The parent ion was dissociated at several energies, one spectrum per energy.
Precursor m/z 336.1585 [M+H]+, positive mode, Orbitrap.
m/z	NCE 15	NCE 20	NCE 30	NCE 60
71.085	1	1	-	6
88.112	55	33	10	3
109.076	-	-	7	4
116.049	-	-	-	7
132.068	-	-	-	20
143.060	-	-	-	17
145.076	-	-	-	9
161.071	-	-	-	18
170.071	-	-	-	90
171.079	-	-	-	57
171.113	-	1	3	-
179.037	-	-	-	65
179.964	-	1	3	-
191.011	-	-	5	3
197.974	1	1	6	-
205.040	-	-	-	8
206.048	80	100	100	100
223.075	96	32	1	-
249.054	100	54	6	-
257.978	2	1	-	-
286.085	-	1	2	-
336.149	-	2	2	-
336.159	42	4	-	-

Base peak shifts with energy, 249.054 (C11H10ClN4O+) first, then 206.048 (C10H9ClN3+) at the top of the ramp.
1. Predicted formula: C16H22ClN5O
2. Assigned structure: Cc1ccc(CNC(=O)NCC(C)(C)C)c(-n2cc(Cl)cn2)n1
